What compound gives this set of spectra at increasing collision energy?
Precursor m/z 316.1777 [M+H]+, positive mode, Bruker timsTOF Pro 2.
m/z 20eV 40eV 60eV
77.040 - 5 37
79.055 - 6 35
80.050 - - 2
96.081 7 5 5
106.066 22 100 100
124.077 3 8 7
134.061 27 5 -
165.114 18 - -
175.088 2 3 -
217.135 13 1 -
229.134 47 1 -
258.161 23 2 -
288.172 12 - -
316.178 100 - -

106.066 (C7H8N+) becomes the base peak at high energy, while 316.178 (C16H22N5O2+) holds that role at low energy.
fragments	229.134 C14H17N2O+; 217.135 C13H17N2O+; 165.114 C8H13N4+; 134.061 C8H8NO+; 106.066 C7H8N+; 79.055 C6H7+; 77.040 C6H5+
formula	C16H21N5O2
smiles	CCc1ccnc(C(=O)N2CCCC(O)(Cn3ccnn3)C2)c1
